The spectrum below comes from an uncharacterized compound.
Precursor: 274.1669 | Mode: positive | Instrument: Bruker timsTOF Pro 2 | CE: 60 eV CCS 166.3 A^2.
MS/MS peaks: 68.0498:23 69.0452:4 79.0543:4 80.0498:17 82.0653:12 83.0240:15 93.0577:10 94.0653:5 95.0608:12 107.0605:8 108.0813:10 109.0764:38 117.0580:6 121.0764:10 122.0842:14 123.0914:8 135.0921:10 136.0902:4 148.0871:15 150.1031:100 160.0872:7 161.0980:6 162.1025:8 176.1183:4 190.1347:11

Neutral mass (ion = [M+H]+): 274.1669 - 1.0073 = 273.1596 Da.
How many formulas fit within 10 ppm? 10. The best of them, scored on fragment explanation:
C11H20FN5O2 -1.8 ppm, 88%
C14H19N5O +2.4 ppm, 97%
C12H24N3O2P -3.6 ppm, 87%
Given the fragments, C14H19N5O is the most plausible formula (+2.4 ppm; RDBE 8).
The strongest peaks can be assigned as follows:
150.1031 C8H12N3+, loss of C6H8N2O
148.0871 C8H10N3+, loss of C6H10N2O
109.0764 C6H9N2+, loss of C8H11N3O
83.0240 C3H3N2O+, loss of C11H17N3
68.0498 C4H6N+, loss of C10H14N4O
Substructures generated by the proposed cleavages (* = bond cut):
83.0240 *c1nc(C)no1
68.0498 *C1CCN(*)C1
So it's Cc1noc(C2CCN(c3nc(C)nc(C)c3C)C2)n1, which fits C14H19N5O.
